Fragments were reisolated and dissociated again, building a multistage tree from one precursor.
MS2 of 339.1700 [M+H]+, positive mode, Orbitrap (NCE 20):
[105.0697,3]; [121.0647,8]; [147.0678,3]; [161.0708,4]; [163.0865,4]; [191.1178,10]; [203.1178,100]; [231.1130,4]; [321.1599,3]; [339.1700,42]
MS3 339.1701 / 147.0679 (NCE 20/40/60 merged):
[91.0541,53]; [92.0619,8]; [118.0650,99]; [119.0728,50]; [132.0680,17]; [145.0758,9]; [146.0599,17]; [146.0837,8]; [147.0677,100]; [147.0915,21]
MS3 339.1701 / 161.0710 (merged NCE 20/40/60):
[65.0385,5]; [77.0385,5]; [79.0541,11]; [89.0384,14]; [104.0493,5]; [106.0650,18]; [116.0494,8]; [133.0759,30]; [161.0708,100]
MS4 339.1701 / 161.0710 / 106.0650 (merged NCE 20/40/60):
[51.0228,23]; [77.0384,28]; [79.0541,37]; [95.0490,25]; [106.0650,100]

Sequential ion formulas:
C20H23N2O3+, minus C11H14NO2 gives C9H9NO+
C20H23N2O3+, minus C11H14O2 gives C9H9N2O+, minus C2HNO gives C7H8N+
So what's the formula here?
C20H22N2O3
Annotation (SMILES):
Cc1ccc(NC(=O)COc2ccccc2C)cc1NC(=O)C1CC1
